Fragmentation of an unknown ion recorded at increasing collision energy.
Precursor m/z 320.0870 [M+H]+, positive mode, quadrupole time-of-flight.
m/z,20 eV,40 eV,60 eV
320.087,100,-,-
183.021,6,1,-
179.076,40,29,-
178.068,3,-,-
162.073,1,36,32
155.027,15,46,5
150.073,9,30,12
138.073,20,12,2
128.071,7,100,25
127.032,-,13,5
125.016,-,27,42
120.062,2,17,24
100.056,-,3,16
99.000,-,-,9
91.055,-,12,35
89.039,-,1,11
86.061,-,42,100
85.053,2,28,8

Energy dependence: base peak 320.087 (C14H17ClF2NO3+) at low CE -> 86.061 (C4H8NO+) at high CE.
Q: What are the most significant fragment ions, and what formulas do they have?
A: 179.076 C7H11F2NO2+; 162.073 C7H10F2NO+; 150.073 C6H10F2NO+; 138.073 C5H10F2NO+; 128.071 C6H10NO2+; 120.062 C5H8F2N+; 100.056 C5H7FN+; 91.055 C4H8FO+
Q: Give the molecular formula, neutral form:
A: C14H16ClF2NO3
Q: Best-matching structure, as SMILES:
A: Cc1cc(Cl)ccc1OCC(=O)N1CCC(O)(C(F)F)C1
